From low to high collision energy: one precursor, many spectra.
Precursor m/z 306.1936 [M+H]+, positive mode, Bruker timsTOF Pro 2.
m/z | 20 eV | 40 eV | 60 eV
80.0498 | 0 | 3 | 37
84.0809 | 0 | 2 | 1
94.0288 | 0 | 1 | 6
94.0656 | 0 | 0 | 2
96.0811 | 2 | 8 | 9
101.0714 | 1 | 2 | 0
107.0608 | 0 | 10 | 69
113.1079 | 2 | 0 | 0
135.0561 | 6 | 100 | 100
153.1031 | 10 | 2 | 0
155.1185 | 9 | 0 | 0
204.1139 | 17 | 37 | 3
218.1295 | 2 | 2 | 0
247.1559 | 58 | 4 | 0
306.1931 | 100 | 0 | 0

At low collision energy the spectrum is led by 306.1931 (C15H24N5O2+); at high energy, 135.0561 (C7H7N2O+) takes over.
1. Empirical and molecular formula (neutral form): C15H23N5O2
2. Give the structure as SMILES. CNC(=O)CN1CCC(NC(=O)c2cnc(C)nc2C)CC1
3. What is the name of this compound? 2,4-dimethyl-N-{1-[(methylcarbamoyl)methyl]piperidin-4-yl}pyrimidine-5-carboxamide
